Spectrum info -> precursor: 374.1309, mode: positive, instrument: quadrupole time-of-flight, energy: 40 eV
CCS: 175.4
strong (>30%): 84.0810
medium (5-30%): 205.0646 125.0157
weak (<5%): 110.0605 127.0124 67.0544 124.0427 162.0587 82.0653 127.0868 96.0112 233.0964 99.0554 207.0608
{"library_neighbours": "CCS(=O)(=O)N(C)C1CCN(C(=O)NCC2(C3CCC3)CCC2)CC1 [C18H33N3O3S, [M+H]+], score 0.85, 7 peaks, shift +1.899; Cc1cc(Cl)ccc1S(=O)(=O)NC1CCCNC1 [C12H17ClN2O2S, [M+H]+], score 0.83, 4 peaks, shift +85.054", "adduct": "[M+H]+", "candidate_formulas": "C19H17F2N3O3 (-0.5 ppm), C16H24ClN3O3S (+2.5 ppm), C17H19N5O3S (+7.4 ppm); 103 CHNOPSFCl formulas within 10 ppm", "formula": "C16H24ClN3O3S", "fragments": "125.0157 C7H6Cl+; 124.0427 C3H10NO2S+; 110.0605 C6H8NO+; 84.0810 C5H10N+; 67.0544 C5H7+", "diagnostic_ions": "125.0157 = chlorobenzyl, 84.0810 = tetrahydropyridinium (piperidine type)", "rdbe": "6", "groups": "sulfonamide, urea, benzene ring, piperidine, aryl chloride", "smiles": "c1ccc(CNC(=O)N2CCC(N(CC)S(C)(=O)=O)CC2)c(Cl)c1"}
